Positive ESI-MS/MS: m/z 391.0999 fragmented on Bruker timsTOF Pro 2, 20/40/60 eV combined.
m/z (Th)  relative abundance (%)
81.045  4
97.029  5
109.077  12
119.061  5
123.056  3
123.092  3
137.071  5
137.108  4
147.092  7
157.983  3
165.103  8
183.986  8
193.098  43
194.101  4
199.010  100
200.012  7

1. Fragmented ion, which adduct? [M+H]+
2. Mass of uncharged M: 390.0917
3. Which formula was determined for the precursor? C18H20ClN4O2S+
4. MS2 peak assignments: 199.010 C8H8ClN2S+; 193.098 C10H13N2O2+; 183.986 C10H2NOS+; 165.103 C9H13N2O+; 109.077 C6H9N2+
5. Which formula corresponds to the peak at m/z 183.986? C10H2NOS+
6. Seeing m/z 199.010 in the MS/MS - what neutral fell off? C10H12N2O2
7. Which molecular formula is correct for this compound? C18H19ClN4O2S
8. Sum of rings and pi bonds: 11
9. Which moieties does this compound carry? amide, benzene ring, pyrazole, thiazole, aryl chloride
10. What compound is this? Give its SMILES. CCn1cc(C2OCCC2C(=O)N(C)c2nc3c(Cl)cccc3s2)cn1
11. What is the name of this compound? rac-(2R,3R)-N-(4-chloro-1,3-benzothiazol-2-yl)-2-(1-ethyl-1H-pyrazol-4-yl)-N-methyloxolane-3-carboxamide
